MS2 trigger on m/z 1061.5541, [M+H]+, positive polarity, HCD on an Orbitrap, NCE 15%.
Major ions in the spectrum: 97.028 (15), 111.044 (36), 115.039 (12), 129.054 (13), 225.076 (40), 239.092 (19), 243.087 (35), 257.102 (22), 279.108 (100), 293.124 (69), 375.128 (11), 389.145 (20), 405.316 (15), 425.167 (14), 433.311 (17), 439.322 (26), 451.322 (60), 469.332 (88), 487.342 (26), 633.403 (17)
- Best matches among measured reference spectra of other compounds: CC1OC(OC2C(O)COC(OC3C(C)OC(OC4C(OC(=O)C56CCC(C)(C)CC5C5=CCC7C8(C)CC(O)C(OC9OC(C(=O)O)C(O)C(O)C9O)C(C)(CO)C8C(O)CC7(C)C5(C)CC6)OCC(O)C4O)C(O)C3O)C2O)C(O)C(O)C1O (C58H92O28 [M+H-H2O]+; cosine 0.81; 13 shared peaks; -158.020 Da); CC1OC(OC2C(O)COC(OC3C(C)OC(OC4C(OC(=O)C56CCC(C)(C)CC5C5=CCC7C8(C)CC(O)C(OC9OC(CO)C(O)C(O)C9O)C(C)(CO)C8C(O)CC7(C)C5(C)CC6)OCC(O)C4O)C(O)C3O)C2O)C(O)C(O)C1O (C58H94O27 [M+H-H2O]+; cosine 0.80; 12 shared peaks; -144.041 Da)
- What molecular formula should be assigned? C52H84O22
- Note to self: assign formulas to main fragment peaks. 487.342 C30H47O5+, 469.332 C30H45O4+, 451.322 C30H43O3+, 439.322 C29H43O3+, 293.124 C12H21O8+, 279.108 C11H19O8+, 243.087 C11H15O6+, 111.044 C6H7O2+
- Name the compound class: Prenol lipids / Triterpenoids
- Proposed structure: CC1OC(OC2C(O)COC(OC3C(C)OC(OC4C(OC(=O)C56CCC(C)(C)CC5C5=CCC7C8(C)CC(O)C(O)C(C)(CO)C8C(O)CC7(C)C5(C)CC6)OCC(O)C4O)C(O)C3O)C2O)C(O)C(O)C1O
